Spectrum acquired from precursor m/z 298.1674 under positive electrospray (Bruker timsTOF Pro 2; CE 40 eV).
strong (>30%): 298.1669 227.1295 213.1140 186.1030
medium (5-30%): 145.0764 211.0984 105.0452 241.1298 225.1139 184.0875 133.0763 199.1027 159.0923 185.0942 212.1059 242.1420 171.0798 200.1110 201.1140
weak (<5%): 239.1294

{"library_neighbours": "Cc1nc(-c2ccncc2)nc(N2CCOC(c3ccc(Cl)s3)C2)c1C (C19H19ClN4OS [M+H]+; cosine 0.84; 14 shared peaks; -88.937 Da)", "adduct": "[M+H]+", "candidate_formulas": "C12H27NO5S (-2.9 ppm), C16H19N5O (+3.9 ppm), C12H25ClFN3O2 (-6.1 ppm), C13H23N5OS (-7.4 ppm), C15H23NO5 (+8.4 ppm); 19 CHNOPSFCl formulas within 10 ppm", "formula": "C16H19N5O", "fragments": "227.1295 C13H15N4+; 213.1140 C12H13N4+; 211.0984 C12H11N4+; 186.1030 C11H12N3+; 145.0764 C9H9N2+", "smiles": "Cc1nc(-c2ccncc2)nc(N2CCN(C)C(=O)C2)c1C"}
